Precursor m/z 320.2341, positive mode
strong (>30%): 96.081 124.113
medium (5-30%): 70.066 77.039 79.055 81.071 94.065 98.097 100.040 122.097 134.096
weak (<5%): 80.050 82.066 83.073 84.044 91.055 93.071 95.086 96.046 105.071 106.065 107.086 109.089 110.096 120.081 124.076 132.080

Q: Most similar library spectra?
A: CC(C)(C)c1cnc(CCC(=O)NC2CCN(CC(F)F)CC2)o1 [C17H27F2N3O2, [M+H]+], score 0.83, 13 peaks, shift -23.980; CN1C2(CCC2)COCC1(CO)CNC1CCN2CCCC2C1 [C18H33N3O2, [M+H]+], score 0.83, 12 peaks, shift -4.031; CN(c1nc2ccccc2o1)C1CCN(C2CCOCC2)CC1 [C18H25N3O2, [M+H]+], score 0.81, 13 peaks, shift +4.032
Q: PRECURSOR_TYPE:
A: [M+H]+
Q: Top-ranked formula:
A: C18H29N3O2
Q: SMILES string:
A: C(CC(=O)NC1CCN2CCCC2C1)c1ncc(C(C)(C)C)o1
Q: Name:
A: 3-(5-tert-butyl-1,3-oxazol-2-yl)-N-(octahydroindolizin-7-yl)propanamide
Q: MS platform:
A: Bruker timsTOF Pro 2
Q: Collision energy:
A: 60 eV
Q: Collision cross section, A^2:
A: 184.4
